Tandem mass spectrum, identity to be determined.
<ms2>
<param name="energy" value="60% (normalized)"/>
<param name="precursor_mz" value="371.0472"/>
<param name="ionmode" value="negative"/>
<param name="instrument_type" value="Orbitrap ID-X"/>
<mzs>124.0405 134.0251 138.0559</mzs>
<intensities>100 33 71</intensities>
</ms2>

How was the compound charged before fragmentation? [M+Cl]-
Neutral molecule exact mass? 336.0780
Proposed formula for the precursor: C15H16ClN2O5S-
Main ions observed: 138.0559 C7H8NO2-; 134.0251 C7H4NO2-; 124.0405 C6H6NO2-
Peak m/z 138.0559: C7H8NO2-
Which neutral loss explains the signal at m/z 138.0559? C8H8ClNO3S
Which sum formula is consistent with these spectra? C15H16N2O5S
Unsaturation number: 9
Substructures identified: amide, imide, thioether, benzene ring
Q: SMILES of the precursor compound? CC1SC(C)C(=O)N(CC(=O)Nc2ccc3c(c2)OCO3)C1=O
